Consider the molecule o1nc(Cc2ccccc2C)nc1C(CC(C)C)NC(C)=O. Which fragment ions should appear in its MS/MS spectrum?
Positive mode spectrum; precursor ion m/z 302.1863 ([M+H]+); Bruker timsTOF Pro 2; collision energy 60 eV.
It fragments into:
moderate, 5-30% at m/z 79.055, 86.097, 131.063, 130.066, 104.050, 147.092.
major, above 30% of base peak at m/z 105.071, 132.069, 77.040, 103.055, 120.081.
CCS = 172.1
